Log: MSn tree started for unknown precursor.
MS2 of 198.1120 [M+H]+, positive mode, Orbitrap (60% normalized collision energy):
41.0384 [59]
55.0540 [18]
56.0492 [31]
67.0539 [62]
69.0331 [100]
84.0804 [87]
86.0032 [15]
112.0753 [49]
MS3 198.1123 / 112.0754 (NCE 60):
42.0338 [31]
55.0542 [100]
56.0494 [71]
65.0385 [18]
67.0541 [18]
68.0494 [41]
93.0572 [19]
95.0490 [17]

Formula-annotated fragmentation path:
C10H16NO3+, minus C4H6O2 gives C6H10NO+
formula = C10H15NO3
smiles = O=C(O)C1CCN(C(=O)C2CC2)CC1
